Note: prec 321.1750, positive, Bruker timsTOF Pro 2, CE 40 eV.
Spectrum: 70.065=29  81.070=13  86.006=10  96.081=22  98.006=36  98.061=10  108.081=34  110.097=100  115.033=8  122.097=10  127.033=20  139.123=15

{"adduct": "[M+H]+", "neutral_mass": "320.1671", "precursor_ion": "C16H25N4OS+", "formula": "C16H24N4OS", "rdbe": "7", "groups": "amide, secondary amine, piperidine, thiazole", "smiles": "O=C(CNC1CC1)N(Cc1nccs1)C1CC12CCNCC2", "name": "N-{6-azaspiro[2.5]octan-1-yl}-2-(cyclopropylamino)-N-[(1,3-thiazol-2-yl)methyl]acetamide"}
